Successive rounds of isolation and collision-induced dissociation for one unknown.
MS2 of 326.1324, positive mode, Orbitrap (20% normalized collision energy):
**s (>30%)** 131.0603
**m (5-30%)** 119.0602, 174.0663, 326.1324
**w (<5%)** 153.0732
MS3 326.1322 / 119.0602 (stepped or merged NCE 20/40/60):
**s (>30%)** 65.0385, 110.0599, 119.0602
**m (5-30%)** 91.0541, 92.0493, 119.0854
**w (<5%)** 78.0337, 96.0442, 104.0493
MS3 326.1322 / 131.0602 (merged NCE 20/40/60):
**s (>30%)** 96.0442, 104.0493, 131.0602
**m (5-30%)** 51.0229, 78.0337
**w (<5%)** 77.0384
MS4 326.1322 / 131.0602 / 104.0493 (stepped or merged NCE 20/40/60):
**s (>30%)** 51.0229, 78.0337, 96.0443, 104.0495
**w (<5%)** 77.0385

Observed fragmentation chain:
C18H20N3OS+, minus C11H13NOS gives C7H7N2+
C18H20N3OS+, minus C10H13NOS gives C8H7N2+, minus CHN gives C7H6N+
Question: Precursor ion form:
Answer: [M+H]+
Question: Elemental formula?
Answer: C18H19N3OS
Question: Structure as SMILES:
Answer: O=C(NCc1cnn2ccccc12)C1(c2cccs2)CCCC1
